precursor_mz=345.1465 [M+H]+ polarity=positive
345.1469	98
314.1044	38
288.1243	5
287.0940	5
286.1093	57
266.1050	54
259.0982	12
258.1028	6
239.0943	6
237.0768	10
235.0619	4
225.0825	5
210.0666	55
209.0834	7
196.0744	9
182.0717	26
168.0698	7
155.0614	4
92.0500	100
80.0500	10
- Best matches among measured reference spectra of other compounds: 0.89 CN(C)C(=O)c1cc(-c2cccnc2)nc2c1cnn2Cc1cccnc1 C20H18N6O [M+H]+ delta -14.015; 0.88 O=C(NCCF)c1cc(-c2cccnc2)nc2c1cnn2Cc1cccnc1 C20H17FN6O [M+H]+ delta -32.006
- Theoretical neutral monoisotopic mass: 344.1386
- Possible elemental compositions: C19H16N6O (+1.9 ppm), C13H26F2N2O2S2 (-3.4 ppm), C18H21ClN4O (-3.4 ppm), C19H21FN2OS (+9.8 ppm); 69 CHNOPSFCl formulas within 10 ppm
- What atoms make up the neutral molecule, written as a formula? C19H16N6O
- Major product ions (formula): 314.1044 C18H12N5O+, 286.1093 C17H12N5+, 266.1050 C14H12N5O+, 239.0943 C13H11N4O+, 237.0768 C13H9N4O+, 209.0834 C12H9N4+, 92.0500 C6H6N+, 80.0500 C5H6N+
- Which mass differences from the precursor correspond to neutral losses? CH5N (methylamine) to 314.1044
- Top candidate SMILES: CNC(=O)c1cc(-c2cccnc2)nc2c1cnn2Cc1cccnc1
- What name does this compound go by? N-methyl-6-(pyridin-3-yl)-1-[(pyridin-3-yl)methyl]-1H-pyrazolo[3,4-b]pyridine-4-carboxamide
- Which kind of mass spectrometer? Bruker timsTOF Pro 2
- CE: 40 eV
- Collision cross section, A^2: 185.1
